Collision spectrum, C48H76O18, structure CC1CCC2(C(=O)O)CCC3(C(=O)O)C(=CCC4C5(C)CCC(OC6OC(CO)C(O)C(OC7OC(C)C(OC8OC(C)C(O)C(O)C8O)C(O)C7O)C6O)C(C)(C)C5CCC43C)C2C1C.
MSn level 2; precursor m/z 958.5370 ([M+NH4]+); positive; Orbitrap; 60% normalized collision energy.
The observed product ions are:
above 30% of base peak: 71.0489 [C4H7O+] / 83.0488 [C5H7O+] / 85.0281 [C4H5O2+]
5-30%: 95.0852 / 105.0698 [C8H9+] / 107.0855 [C8H11+] / 111.0438 [C6H7O2+] / 119.0857 [C9H11+]
